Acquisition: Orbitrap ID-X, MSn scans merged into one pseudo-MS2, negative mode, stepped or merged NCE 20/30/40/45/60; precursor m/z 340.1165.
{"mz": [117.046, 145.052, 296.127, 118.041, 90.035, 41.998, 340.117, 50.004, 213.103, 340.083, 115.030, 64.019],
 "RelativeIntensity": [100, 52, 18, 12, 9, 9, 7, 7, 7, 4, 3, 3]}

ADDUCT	[M-H]-
CANDIDATE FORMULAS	C17H18F3NO3 (-0.3 ppm), C15H15N7O3 (+0.4 ppm), C7H16F5N7O3 (+0.9 ppm); 34 CHNOPSFCl formulas within 5 ppm
FORMULA	C15H15N7O3
PRECURSOR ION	C15H14N7O3-
NEUTRAL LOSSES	CO2 (carbon dioxide) to 296.127
DIAGNOSTIC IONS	41.998 = cyanate
SMILES	c1cc(-c2cn(CCNC(=O)c3cnn(C)c3)nn2)ncc1C(=O)O
